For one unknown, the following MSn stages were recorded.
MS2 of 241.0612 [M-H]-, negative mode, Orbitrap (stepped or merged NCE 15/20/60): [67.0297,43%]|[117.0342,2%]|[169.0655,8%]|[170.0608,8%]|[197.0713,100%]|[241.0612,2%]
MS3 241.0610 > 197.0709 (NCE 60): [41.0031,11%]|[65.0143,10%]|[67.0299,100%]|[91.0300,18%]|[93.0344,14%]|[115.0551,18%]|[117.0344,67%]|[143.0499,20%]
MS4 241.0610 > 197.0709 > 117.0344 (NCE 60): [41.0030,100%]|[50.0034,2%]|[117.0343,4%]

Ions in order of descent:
C13H9N2O3- -(CO2)-> C12H9N2O- -(C4H4N2)-> C8H5O-
{"formula": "C13H10N2O3", "smiles": "O=C(O)c1oc2ccccc2c1Cn1cccn1"}
